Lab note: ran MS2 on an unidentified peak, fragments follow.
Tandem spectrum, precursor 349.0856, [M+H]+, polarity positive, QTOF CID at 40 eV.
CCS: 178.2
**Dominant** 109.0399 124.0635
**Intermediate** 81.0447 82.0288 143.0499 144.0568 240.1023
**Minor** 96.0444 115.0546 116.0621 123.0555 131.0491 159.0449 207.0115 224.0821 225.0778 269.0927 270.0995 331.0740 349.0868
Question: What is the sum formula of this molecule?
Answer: C16H16N2O5S
Question: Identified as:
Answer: 7-[(6-methoxypyridin-3-yl)sulfamoyl]-2,3-dihydro-1H-indene-5-carboxylic acid
Question: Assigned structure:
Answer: COc1ccc(NS(=O)(=O)c2cc(C(=O)O)cc3c2CCC3)cn1
